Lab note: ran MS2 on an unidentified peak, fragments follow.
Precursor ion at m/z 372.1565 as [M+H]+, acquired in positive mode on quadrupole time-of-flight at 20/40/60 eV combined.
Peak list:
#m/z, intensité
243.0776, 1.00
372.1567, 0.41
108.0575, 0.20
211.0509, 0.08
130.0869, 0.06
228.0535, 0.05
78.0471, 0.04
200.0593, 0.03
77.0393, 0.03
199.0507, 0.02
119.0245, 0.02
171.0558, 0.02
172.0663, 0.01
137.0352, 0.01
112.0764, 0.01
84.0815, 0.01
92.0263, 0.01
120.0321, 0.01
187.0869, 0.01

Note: [M+H]+ assumed; M = 372.1565 - 1.0073 = 371.1492 Da.
Formula: C19H21N3O5, +3.0 ppm, RDBE 11 (one of 77 candidates at 10 ppm).
Identify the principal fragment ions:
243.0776 C13H11N2O3+, loss of C6H11NO2
211.0509 C12H7N2O2+, loss of C7H15NO3
200.0593 C11H8N2O2+, loss of C8H14NO3
130.0869 C6H12NO2+, loss of C13H10N2O3
108.0575 C5H6N3+, loss of C14H16O5
78.0471 C6H6+, loss of C13H16N3O5
Rough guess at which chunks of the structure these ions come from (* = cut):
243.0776 *C(=O)Nc1ccc(Oc2ccc(OC)cc2)nc1
211.0509 *C(=O)Nc1ccc(Oc2ccc(*)cc2)nc1
200.0593 *Nc1ccc(Oc2ccc(O*)cc2)nc1
130.0869 *N1CCCC(C(=O)O)C1
Everything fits 1-{[6-(4-methoxyphenoxy)pyridin-3-yl]carbamoyl}piperidine-3-carboxylic acid, C19H21N3O5, SMILES COc1ccc(Oc2ccc(NC(=O)N3CCCC(C(=O)O)C3)cn2)cc1.
